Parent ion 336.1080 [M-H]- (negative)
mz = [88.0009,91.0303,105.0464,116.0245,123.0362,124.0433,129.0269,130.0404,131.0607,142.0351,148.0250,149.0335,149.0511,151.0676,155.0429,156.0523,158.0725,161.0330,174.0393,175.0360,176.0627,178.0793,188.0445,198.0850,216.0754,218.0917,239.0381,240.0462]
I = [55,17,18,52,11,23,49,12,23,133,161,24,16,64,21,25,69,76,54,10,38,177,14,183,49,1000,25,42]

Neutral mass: 337.1150. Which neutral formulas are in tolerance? C15H14F3N5O (+0.7 ppm), C20H19NO2S (+4.8 ppm), C14H16FN5O4 (-10.0 ppm); 61 CHNOPSFCl formulas within 10 ppm. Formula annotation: C15H14F3N5O. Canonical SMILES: FC(F)(F)c1cnc(C2CCCN(C(=O)c3c[nH]c(C#N)c3)C2)[nH]1. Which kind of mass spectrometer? Bruker timsTOF Pro 2. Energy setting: 60 eV. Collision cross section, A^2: 176.8.
